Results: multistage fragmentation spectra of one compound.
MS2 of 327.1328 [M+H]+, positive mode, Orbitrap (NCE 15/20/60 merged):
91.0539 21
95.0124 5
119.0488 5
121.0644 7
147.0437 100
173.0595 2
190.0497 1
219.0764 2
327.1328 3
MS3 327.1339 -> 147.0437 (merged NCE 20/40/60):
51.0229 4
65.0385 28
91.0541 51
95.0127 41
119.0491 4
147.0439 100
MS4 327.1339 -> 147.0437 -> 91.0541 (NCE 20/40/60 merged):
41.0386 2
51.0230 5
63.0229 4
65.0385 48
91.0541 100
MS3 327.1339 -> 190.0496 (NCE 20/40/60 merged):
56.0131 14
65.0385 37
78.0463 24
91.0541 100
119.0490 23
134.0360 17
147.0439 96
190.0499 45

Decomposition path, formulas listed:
C18H19N2O4+ -(C9H12N2O2)-> C9H7O2+ -(C2O2)-> C7H7+
C18H19N2O4+ -(C8H11NO)-> C10H8NO3+
{"formula": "C18H18N2O4", "smiles": "COc1ccc(CNC(=O)NCc2ccc(-c3ccco3)o2)cc1"}
